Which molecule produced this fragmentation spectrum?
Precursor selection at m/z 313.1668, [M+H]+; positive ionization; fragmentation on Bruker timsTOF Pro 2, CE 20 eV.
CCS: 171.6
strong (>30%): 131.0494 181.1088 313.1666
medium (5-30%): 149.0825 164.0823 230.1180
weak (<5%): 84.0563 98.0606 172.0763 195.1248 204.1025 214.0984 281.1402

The [M+H]+ assignment implies a neutral mass of 313.1668 - 1.0073 = 312.1595 Da.
Taking C17H20N4O2 from the 31 candidates at 10 ppm (+2.9 ppm error, RDBE 10).
Candidate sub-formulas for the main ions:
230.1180 C14H16NO2+, loss of C3H5N3
181.1088 C8H13N4O+, loss of C9H8O
172.0763 C11H10NO+, loss of C6H11N3O
164.0823 C8H10N3O+, loss of C9H11NO
149.0825 C7H9N4+, loss of C10H12O2
131.0494 C9H7O+, loss of C8H14N4O
Cleaved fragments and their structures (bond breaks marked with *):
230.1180 *C1CC(OC)CN1Cc1coc2ccccc12
181.1088 *N1CC(OC)CC1c1nc(C)n[nH]1
164.0823 *CC(CC(*)c1nc(C)n[nH]1)OC
149.0825 *C1CC(c2nc(C)n[nH]2)N(*)C1
The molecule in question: 5-[(2S,4R)-1-[(1-benzofuran-3-yl)methyl]-4-methoxypyrrolidin-2-yl]-3-methyl-1H-1,2,4-triazole (C17H20N4O2), SMILES c12ccccc1occ2CN1CC(OC)CC1c1nc(C)n[nH]1.
